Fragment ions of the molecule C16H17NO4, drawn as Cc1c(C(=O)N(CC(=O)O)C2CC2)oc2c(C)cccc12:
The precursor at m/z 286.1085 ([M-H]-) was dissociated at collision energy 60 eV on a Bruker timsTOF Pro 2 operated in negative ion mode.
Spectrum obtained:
107.0492 : 92.8
131.0497 : 60.9
133.0665 : 50.5
144.0584 : 53.6
147.0826 : 59.0
157.0662 : 100.0
159.0822 : 39.4
197.0852 : 41.0
Ion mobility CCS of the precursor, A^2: 172.2
